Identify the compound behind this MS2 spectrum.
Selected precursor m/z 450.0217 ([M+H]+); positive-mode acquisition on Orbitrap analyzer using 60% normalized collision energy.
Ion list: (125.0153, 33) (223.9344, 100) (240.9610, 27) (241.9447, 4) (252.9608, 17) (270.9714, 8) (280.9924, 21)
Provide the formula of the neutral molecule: C19H17BrClN3O3. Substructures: amide; benzene ring; pyrimidine; aryl chloride; aryl bromide. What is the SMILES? O=C(CCCn1c(=O)[nH]c2ccc(Br)cc2c1=O)NCc1cccc(Cl)c1.
